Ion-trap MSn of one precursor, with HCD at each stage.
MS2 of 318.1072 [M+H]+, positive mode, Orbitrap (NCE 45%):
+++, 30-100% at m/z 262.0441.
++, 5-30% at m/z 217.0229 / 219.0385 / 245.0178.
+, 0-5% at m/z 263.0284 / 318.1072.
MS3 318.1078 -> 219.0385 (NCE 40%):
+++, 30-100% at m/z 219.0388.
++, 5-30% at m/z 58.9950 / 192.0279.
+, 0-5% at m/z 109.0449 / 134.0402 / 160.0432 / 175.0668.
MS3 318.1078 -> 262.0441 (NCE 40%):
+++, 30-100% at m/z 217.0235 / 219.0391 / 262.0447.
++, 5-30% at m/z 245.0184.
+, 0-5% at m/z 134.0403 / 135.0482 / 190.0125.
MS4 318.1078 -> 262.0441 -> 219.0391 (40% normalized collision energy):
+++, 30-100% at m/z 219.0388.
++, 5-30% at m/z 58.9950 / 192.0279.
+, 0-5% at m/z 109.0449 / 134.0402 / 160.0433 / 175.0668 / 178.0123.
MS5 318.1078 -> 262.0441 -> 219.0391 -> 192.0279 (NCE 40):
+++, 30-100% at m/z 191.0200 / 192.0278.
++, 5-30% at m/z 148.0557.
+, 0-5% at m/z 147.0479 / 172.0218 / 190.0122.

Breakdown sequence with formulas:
C16H17FN3OS+ -(C5H9NO)-> C11H8FN2S+
C16H17FN3OS+ -(C4H8)-> C12H9FN3OS+ -(CHNO)-> C11H8FN2S+ -(CHN)-> C10H7FNS+
Q: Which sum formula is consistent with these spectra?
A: C16H16FN3OS
Q: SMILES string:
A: CC(C)(C)NC(=O)c1csc2nc(-c3ccc(F)cc3)cn12
